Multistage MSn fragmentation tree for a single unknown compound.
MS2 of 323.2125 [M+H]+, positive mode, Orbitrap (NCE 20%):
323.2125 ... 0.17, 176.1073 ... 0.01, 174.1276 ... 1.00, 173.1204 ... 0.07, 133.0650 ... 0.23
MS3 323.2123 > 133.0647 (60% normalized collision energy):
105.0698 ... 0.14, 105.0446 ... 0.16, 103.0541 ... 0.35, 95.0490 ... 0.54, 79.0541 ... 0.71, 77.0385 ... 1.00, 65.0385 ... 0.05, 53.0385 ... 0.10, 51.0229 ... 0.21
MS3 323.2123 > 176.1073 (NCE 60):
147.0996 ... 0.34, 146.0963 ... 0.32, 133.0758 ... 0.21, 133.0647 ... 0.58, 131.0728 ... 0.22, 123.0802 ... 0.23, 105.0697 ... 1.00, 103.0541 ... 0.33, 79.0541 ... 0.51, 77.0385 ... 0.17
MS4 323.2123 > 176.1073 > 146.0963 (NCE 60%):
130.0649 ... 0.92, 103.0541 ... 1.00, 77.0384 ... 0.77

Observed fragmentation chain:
C21H27N2O+ -(C12H18N2)-> C9H9O+
C21H27N2O+ -(C10H13N)-> C11H14NO+ -(CH2O)-> C10H12N+
FORMULA: C21H26N2O
SMILES: Cc1ccc(C(=O)NCCc2ccc3c(c2)CCCN3C)cc1C
